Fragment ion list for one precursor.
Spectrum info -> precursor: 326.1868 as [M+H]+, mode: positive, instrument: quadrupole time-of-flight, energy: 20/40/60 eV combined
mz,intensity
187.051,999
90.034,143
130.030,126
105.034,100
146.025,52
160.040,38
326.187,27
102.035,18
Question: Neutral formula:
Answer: C19H23N3O2
Question: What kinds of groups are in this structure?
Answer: amide; benzene ring
Question: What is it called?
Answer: N-[(1R,2S)-2-cyclohexylcyclopropyl]-2-(5-methyl-1,3,4-oxadiazol-2-yl)benzamide
Question: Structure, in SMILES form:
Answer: Cc1nnc(-c2ccccc2C(=O)NC2CC2C2CCCCC2)o1
